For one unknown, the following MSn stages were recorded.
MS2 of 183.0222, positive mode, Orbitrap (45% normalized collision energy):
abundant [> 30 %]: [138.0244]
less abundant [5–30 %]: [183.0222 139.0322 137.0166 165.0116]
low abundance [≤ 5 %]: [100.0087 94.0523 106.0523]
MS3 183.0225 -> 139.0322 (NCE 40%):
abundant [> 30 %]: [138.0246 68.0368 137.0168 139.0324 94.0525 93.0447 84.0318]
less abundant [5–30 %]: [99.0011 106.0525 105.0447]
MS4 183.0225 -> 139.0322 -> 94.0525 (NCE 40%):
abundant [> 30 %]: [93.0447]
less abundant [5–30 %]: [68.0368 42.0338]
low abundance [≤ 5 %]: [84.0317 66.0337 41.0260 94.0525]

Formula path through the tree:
C7H7N2O2S+ -(CO2)-> C6H7N2S+ -(CHS)-> C5H6N2+
adduct: [M+H]+
formula: C7H6N2O2S
smiles: O=C(O)Cc1csc2nccn12
